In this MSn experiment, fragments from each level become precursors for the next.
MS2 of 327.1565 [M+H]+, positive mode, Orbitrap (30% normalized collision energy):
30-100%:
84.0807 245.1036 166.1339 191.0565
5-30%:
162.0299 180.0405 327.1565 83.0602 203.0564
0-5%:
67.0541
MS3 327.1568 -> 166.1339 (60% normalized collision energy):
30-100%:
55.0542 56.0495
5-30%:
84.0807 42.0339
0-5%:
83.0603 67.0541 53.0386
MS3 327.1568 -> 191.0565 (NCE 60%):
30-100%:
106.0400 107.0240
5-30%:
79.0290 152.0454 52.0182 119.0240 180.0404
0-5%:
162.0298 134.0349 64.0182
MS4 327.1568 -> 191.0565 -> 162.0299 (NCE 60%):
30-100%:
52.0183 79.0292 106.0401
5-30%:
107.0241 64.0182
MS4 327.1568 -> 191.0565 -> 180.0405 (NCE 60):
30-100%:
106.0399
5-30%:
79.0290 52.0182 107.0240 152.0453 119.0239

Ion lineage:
C16H19N6O2+ -(C7H3N3O2)-> C9H16N3+
C16H19N6O2+ -(C8H12N2)-> C8H7N4O2+ -(CH3N)-> C7H4N3O2+
formula: C16H18N6O2
smiles: Cc1cnn(C2CCN(C(=O)c3ccnc4[nH]c(=O)[nH]c34)CC2)c1
